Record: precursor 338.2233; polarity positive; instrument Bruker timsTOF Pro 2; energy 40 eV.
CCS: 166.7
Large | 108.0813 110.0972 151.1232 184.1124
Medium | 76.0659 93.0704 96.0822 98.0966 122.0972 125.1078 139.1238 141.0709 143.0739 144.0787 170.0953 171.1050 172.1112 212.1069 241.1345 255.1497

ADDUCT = [M+H]+
FORMULA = C21H27N3O
SMILES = c12ccccc1cccc2N(CC)C(=O)CN1CCC2(CCN2)CC1
